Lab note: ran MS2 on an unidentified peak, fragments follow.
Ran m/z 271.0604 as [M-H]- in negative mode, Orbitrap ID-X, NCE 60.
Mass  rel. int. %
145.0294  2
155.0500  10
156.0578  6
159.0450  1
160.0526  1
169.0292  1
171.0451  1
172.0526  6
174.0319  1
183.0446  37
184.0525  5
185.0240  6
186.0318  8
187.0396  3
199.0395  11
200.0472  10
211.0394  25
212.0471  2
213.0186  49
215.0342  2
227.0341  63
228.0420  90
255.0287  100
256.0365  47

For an [M-H]- ion, the uncharged species has mass 271.0604 + 1.0073 = 272.0677 Da.
How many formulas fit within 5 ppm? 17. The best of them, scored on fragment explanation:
C10H13ClN4O3 +0.2 ppm, 100%
C9H13N4O4P +0.9 ppm, 100%
C13H14F2O2S -2.1 ppm, 92%
C15H12O5 -2.9 ppm, 100%
C7H14ClFN4O4 -4.0 ppm, 92%
Result: C15H12O5 (-2.9 ppm, RDBE 10). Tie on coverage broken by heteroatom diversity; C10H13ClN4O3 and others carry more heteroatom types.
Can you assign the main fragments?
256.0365 C14H8O5-, loss of a methyl radical (CH3)
255.0287 C14H7O5-, loss of CH4
228.0420 C13H8O4-, loss of C2H3O
227.0341 C13H7O4-, loss of C2H4O
213.0186 C12H5O4-, loss of C3H6O
211.0394 C13H7O3-, loss of C2H4O2
183.0446 C12H7O2-, loss of C3H4O3
Fragment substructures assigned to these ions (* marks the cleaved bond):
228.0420 *c1cc(O)c2c(=O)oc3cc(O)cc(*)c3c2c1
227.0341 *c1cc(O)c2c(=O)oc3cc(O)cc(*)c3c2c1
The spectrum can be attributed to Alternariol monomethyl ether, C15H12O5, COc1cc(O)c2c(=O)oc3cc(O)cc(C)c3c2c1.
